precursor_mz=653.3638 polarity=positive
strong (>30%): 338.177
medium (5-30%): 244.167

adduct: [2M+Na]+
neutral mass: 315.1868
formula: C16H29NO3S
groups: amide, sulfone, piperidine
smiles: CCS(=O)(=O)C1CCN(C(=O)C2(C)CCCCCC2)CC1
instrument: Bruker timsTOF Pro 2
collision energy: 60 eV
ccs: 245.9
